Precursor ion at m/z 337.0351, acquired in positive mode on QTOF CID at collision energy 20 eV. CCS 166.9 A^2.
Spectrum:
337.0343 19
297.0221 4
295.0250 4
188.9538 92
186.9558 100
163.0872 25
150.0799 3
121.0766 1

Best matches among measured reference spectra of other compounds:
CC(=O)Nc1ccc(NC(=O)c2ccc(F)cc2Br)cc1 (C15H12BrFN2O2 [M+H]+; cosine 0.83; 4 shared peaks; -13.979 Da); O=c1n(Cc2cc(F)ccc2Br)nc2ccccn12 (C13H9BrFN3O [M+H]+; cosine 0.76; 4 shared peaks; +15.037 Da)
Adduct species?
[M+H]+
exact_mass_neutral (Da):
336.0274
From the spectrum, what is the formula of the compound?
C15H14BrFN2O
Q: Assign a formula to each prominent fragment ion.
295.0250 C13H13BrFN2+; 186.9558 C7H5BrF+; 163.0872 C9H11N2O+
RDB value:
9
Elucidated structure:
CC(=O)Nc1cccc(NCc2ccc(F)cc2Br)c1
